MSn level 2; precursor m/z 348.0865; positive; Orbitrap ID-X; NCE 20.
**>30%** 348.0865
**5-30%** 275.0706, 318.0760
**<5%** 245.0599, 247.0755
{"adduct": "[M+H]+", "candidate_formulas": "C20H13NO5 (-0.4 ppm), C9H18FN3O8S (-1.8 ppm), C17H14FNO6 (-3.7 ppm); 47 CHNOPSFCl formulas within 5 ppm", "formula": "C20H13NO5", "fragments": "318.0760 C19H12NO4+, 275.0706 C18H11O3+, 247.0755 C17H11O2+, 245.0599 C17H9O2+", "smiles": "O=C1NCc2c1cc1ccc3c(c1c2-c1ccc2c(c1)OCO2)OCO3", "name": "Helioxanthin derivative 5-4-2"}
